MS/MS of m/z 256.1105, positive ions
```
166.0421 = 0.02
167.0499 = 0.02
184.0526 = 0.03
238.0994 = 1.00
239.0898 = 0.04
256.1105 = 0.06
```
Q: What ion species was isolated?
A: [M+H]+
Q: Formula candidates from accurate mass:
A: C9H19FNO4P (-1.4 ppm), C13H18ClNO2 (+2.4 ppm), C12H18NO3P (+3.1 ppm), C11H17N3O2S (-3.6 ppm), C9H11F2N7 (-4.6 ppm); 8 CHNOPSFCl formulas within 5 ppm
Q: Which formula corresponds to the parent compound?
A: C13H18ClNO2
Q: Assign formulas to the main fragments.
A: 238.0994 C13H17ClNO+
Q: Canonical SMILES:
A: CC1NC(C)(C)COC1(O)c1cccc(Cl)c1
Q: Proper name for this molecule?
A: Radafaxine
Q: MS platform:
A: Orbitrap ID-X
Q: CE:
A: NCE 15
